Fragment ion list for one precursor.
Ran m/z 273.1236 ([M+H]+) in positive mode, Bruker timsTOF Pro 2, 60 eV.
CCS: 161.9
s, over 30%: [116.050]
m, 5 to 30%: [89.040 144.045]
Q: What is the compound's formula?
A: C15H16N2O3
Q: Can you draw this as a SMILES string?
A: O=C(O)CC1CCCN1C(=O)c1ccc2[nH]ccc2c1
